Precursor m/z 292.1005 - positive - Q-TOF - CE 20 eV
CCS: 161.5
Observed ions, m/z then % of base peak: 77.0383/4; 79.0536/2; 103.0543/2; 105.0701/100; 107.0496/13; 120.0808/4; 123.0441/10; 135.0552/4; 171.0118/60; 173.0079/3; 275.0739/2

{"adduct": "[M+H]+", "candidate_formulas": "C15H17NO3S (+1.1 ppm), C13H19F2NS2 (+1.8 ppm), C15H15ClFN3 (-2.2 ppm), C11H16F2N3O2P (-5.5 ppm), C10H17F4NO2S (+5.5 ppm); 31 CHNOPSFCl formulas within 10 ppm", "formula": "C15H17NO3S", "fragments": "171.0118 C7H7O3S+; 120.0808 C8H10N+; 107.0496 C7H7O+; 105.0701 C8H9+; 77.0383 C6H5+", "smiles": "COc1ccc(S(=O)(=O)NCCc2ccccc2)cc1", "name": "4-methoxy-N-(2-phenylethyl)benzene-1-sulfonamide"}
